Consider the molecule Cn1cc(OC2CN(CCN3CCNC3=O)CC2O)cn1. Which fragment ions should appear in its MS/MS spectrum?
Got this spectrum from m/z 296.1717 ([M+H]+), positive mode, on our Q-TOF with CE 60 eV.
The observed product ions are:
[68.0495,2] <C4H6N+>
[70.0287,8] <C3H4NO+>
[70.0655,20] <C4H8N+>
[71.0605,15] <C3H7N2+>
[82.0654,2] <C5H8N+>
[96.0809,7] <C6H10N+>
[113.0714,100] <C5H9N2O+>
[114.0163,2]
Ion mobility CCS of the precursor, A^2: 171.1
